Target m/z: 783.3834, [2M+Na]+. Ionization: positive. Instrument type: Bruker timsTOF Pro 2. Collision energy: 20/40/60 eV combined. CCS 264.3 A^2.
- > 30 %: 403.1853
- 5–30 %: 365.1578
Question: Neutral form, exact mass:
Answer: 380.1961
Question: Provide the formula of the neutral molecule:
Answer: C20H24N6O2
